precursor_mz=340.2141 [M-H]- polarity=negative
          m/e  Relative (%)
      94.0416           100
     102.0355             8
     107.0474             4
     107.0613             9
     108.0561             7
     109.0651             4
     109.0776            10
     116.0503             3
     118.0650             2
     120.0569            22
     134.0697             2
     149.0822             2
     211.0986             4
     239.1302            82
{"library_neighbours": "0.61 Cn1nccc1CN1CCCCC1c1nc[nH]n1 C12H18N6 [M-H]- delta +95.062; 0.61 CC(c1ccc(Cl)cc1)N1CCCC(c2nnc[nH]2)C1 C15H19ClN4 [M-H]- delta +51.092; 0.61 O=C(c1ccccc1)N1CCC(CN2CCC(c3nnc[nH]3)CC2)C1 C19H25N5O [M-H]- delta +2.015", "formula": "C19H27N5O", "fragments": "239.1302 C14H15N4-, 211.0986 C12H11N4-, 120.0569 C6H6N3-, 109.0776 C6H9N2-, 108.0561 C5H6N3-, 107.0613 C6H7N2-, 102.0355 C7H4N-, 94.0416 C4H4N3-", "groups": "amide, tertiary amine, benzene ring, piperidine", "smiles": "CCN(CC)C(=O)C(c1ccccc1)N1CCC(c2nnc[nH]2)CC1", "instrument": "Bruker timsTOF Pro 2", "collision_energy": "40 eV", "ccs": "188.9"}
